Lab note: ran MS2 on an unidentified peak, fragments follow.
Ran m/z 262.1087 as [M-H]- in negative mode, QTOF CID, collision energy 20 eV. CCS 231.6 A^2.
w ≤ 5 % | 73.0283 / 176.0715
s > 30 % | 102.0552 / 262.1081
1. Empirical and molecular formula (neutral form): C14H17NO4
2. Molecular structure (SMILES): CC(CNC(=O)C1CCOc2ccccc21)C(=O)O
3. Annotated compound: 3-[(3,4-dihydro-2H-1-benzopyran-4-yl)formamido]-2-methylpropanoic acid
